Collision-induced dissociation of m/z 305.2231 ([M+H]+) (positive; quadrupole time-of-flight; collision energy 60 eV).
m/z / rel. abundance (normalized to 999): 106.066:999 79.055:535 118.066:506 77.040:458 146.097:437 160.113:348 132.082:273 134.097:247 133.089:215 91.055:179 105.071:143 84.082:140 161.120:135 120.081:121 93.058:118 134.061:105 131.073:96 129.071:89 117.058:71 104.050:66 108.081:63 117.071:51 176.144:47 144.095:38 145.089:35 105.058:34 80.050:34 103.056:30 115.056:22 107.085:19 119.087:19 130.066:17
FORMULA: C18H28N2O2
SMILES: Cc1c(NC(C)C(C)C)cccc1C(=O)N1CCC(O)CC1
